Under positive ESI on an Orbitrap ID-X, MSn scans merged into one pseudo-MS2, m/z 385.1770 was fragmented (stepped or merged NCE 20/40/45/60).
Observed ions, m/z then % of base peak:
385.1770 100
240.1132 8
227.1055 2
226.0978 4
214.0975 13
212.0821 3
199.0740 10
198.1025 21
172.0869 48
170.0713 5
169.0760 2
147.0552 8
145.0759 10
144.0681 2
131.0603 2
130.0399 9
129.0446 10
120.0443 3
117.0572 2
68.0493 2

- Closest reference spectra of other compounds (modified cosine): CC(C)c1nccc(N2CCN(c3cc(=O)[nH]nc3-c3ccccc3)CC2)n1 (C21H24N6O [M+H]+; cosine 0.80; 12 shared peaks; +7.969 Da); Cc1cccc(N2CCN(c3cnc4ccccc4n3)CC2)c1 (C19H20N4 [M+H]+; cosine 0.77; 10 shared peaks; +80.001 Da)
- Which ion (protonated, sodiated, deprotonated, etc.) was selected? [M+H]+
- Neutral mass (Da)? 384.1699
- From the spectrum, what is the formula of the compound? C22H20N6O
- Assign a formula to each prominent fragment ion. 214.0975 C12H12N3O+, 199.0740 C11H9N3O+, 198.1025 C12H12N3+, 172.0869 C10H10N3+, 145.0759 C9H9N2+
- Structure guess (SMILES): O=c1cc(N2CCN(c3cnc4ccccc4n3)CC2)c(-c2ccccc2)n[nH]1
